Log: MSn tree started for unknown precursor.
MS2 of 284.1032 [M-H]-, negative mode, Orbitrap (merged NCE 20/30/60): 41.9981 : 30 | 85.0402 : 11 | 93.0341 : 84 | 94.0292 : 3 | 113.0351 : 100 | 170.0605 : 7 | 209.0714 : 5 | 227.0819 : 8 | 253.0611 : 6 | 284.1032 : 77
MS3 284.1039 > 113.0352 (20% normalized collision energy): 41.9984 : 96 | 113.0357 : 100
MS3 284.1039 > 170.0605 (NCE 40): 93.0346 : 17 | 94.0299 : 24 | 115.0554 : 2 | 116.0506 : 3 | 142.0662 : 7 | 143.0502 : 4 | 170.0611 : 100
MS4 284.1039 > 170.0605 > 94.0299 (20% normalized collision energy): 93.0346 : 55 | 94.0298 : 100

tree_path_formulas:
C15H14N3O3- -(C11H9NO)-> C4H5N2O2-
C15H14N3O3- -(C4H6N2O2)-> C11H8NO- -(C6H4)-> C5H4NO-
Give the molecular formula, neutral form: C15H15N3O3
Inferred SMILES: C(=O)(CNC(=O)c1ccnc(Oc2ccccc2)c1)NC
